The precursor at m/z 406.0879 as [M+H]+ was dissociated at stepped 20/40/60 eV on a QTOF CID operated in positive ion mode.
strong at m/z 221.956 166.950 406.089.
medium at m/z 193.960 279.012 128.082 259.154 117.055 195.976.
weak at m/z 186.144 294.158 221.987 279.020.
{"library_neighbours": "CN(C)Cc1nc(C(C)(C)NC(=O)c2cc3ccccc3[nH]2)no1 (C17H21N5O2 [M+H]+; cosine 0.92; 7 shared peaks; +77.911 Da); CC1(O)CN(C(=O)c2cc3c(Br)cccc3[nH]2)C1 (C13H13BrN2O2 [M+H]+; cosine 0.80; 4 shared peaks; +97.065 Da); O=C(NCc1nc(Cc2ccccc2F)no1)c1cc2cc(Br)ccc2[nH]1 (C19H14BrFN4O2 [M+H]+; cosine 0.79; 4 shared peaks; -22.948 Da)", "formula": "C17H20BrN5O2", "fragments": "279.012 C12H12BrN2O+; 221.956 C9H5BrNO+; 195.976 C8H7BrN+; 193.960 C8H5BrN+; 128.082 C5H10N3O+", "smiles": "CN(C)Cc1nc(C(C)(C)NC(=O)c2cc3ccc(Br)cc3[nH]2)no1"}
